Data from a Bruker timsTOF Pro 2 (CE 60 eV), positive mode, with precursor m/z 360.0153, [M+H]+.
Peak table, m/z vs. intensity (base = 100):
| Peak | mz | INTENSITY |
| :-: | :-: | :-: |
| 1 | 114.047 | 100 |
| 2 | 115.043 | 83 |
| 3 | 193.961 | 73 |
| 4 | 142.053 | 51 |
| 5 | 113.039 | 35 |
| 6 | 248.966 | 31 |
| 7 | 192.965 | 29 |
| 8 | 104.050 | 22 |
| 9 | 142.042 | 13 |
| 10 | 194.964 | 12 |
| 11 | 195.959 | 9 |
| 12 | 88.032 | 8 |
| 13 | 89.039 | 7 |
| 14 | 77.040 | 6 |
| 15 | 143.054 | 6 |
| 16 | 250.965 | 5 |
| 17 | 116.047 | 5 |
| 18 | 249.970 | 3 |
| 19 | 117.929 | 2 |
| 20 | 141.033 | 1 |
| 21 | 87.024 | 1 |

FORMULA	C16H11BrFN3O
SMILES	O=C(Nc1ccccc1F)c1[nH]nc(-c2ccccc2)c1Br
